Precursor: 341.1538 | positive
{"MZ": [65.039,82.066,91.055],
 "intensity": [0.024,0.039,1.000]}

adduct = [M+H]+
formula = C16H24N2O4S
diagnostic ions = 91.055 = benzyl/tropylium
smiles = COC(C)C(=O)NC1CCN(S(=O)(=O)Cc2ccccc2)CC1
instrument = Bruker timsTOF Pro 2
collision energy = 60 eV
ccs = 175.7
